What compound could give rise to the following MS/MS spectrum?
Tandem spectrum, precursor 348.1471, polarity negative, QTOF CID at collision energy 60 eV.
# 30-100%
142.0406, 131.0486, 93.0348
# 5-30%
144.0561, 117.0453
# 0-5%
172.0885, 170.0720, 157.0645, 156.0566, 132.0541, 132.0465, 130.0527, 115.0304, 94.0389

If [M-H]- is correct, the neutral compound is 348.1471 + 1.0073 = 349.1544 Da.
Formula: C19H19N5O2, +1.4 ppm, RDBE 13 (one of 54 candidates at 10 ppm).
Fragment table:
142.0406 C8H4N3-, loss of C11H14N2O2
131.0486 C9H7O-, loss of C10H11N5O
93.0348 C6H5O-, loss of C13H13N5O
Parts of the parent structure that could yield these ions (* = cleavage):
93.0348 *Oc1ccccc1
Identified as N-[2-(1-cyclopropyl-1H-1,2,3,4-tetrazol-5-yl)phenyl]-2-phenoxypropanamide (C19H19N5O2); SMILES: CC(Oc1ccccc1)C(=O)Nc1ccccc1-c1nnnn1C1CC1
